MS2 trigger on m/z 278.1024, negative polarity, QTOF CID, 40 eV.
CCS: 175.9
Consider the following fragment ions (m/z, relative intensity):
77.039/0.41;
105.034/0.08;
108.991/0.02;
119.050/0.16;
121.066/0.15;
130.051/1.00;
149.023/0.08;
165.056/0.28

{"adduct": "[M-H]-", "neutral_mass": "279.1107", "fragments": "130.051 C5H8NO3-; 121.066 C8H9O-; 119.050 C8H7O-; 105.034 C7H5O-; 77.039 C6H5-", "formula": "C14H17NO5", "groups": "carboxylic acid; amide; methoxy; benzene ring; morpholine", "smiles": "COC(C(=O)N1CCOCC1C(=O)O)c1ccccc1"}
